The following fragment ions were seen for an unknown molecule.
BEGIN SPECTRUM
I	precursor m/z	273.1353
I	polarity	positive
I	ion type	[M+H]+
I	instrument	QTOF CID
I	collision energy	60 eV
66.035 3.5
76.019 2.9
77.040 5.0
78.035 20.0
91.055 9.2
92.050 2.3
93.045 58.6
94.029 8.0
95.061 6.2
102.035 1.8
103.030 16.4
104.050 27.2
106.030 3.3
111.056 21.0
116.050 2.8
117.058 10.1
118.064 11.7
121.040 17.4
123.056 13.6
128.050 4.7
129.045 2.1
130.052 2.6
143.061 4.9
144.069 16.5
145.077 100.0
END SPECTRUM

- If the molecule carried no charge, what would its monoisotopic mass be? 272.1273
- For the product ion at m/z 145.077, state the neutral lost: C5H8N2O2
- Give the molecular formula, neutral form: C14H16N4O2
- Structural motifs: amide, phenol, aniline nitrogen, pyridine
- Top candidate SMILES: CC(C)Nc1ncccc1C(=O)Nc1ncccc1O
